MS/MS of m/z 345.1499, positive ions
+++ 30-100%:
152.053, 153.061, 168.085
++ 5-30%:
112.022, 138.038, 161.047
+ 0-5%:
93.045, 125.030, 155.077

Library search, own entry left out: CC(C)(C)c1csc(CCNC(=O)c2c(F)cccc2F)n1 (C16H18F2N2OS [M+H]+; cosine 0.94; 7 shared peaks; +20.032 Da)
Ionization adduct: [M+H]+
Theoretical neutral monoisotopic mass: 344.1419
Formulas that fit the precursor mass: C12H23ClF2N4O3 (-0.1 ppm), C16H20N6OS (+2.0 ppm), C18H26F2S2 (-5.2 ppm), C13H24N6OS2 (-7.8 ppm), C17H25FO4S (-9.1 ppm); 67 CHNOPSFCl formulas within 10 ppm
What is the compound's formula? C16H20N6OS
For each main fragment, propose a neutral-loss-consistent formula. 168.085 C9H14NS+, 153.061 C8H11NS+, 152.053 C8H10NS+
Propose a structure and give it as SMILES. Cc1ccnc2nc(C(=O)NCCc3nc(C(C)(C)C)cs3)nn12
Instrument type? Bruker timsTOF Pro 2
Which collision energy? 60 eV
CCS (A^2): 183.0
